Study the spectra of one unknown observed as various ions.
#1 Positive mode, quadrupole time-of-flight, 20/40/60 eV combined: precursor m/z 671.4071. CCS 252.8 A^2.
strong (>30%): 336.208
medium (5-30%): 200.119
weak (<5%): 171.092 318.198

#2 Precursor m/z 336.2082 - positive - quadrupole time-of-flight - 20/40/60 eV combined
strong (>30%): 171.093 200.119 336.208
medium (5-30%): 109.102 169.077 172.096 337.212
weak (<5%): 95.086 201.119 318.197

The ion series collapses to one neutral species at 335.1999 from 671.4071 as [2M+H]+, 335.2009 from 336.2082 as [M+H]+.
Question: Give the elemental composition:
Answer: C21H25N3O
Question: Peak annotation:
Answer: from the [2M+H]+ precursor, 336.208 C21H26N3O+; 200.119 C12H14N3+; 171.092 C11H11N2+
Question: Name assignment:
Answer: 2-{bicyclo[2.2.1]heptan-2-yl}-1-[3-(1,8-naphthyridin-2-yl)pyrrolidin-1-yl]ethan-1-one
Question: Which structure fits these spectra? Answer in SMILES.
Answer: O=C(CC1CC2CCC1C2)N1CCC(c2ccc3cccnc3n2)C1
